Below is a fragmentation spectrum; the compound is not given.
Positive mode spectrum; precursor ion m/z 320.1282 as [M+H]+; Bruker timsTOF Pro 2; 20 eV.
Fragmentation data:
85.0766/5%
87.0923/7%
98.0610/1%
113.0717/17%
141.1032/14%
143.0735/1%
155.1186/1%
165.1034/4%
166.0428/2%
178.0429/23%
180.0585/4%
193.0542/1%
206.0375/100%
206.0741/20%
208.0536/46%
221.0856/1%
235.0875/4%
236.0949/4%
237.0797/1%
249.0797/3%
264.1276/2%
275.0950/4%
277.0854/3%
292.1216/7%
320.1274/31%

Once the [M+H]+ adduct is accounted for, M = 320.1282 - 1.0073 = 319.1209 Da.
How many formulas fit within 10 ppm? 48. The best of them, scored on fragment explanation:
C11H19FN5O3P -0.1 ppm, 100%
C10H15F2N7O3 +1.5 ppm, 98%
C15H18ClN5O +2.9 ppm, 99%
C14H18N5O2P +3.5 ppm, 100%
C13H14FN7O2 +5.1 ppm, 100%
Coverage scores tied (C15H18ClN5O, C14H18N5O2P); formula set to C15H18ClN5O (+2.9 ppm, RDBE 9).
Formulas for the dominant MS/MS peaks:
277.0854 C13H14ClN4O+, loss of C2H5N
113.0717 C5H9N2O+, loss of C10H10ClN3
87.0923 C4H11N2+, loss of C11H8ClN3O
85.0766 C4H9N2+, loss of C11H10ClN3O
Product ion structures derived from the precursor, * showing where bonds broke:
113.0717 *C(=O)N1CCNCC1
87.0923 *N1CCNCC1
85.0766 *N1CCNCC1
Confirmed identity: 1-[1-(3-chlorophenyl)-5-ethyl-1H-1,2,3-triazole-4-carbonyl]piperazine, C15H18ClN5O, C1CN(C(=O)c2nnn(-c3cccc(Cl)c3)c2CC)CCN1
